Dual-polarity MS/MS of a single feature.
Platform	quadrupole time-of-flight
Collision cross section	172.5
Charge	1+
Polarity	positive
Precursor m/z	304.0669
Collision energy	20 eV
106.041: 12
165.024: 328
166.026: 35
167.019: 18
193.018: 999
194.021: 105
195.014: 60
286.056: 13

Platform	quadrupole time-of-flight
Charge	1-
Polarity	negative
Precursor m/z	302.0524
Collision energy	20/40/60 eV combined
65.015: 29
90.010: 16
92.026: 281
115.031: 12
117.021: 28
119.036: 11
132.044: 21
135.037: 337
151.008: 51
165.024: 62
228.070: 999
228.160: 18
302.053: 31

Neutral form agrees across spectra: 303.0596 from 304.0669 as [M+H]+, 303.0597 from 302.0524 as [M-H]-.
Neutral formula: C13H10FN5OS
For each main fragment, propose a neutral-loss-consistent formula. from the [M+H]+ precursor, 193.018 C7H5N4OS+
Assigned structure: N#Cc1cnc(SCC(=O)Nc2ccc(F)cc2)nc1N
